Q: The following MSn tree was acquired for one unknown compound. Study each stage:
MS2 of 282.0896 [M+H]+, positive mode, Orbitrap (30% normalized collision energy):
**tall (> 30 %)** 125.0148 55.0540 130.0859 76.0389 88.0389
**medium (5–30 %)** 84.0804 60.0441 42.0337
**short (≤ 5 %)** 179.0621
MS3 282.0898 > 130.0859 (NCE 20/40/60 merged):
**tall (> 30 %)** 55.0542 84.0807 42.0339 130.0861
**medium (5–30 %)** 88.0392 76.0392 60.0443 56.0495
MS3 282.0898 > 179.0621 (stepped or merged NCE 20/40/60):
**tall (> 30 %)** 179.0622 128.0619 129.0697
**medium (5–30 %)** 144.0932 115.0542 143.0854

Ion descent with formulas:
C14H17ClNO3+ -(C8H5ClO)-> C6H12NO2+
Question: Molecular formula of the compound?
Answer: C14H16ClNO3
Question: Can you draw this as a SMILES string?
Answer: O=C(O)CN(CC1CC1)C(=O)Cc1ccc(Cl)cc1
